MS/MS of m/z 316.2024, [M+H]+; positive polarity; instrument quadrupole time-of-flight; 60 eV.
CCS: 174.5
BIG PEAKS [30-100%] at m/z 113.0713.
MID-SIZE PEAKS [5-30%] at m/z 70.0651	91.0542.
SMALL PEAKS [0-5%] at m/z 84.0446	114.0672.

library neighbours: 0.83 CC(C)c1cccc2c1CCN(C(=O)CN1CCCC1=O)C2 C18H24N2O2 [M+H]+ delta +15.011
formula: C18H25N3O2
rdbe: 8
smiles: O=C(CN1CCCNC1=O)NC1CCCC1Cc1ccccc1
name: N-(2-benzylcyclopentyl)-2-(2-oxo-1,3-diazinan-1-yl)acetamide
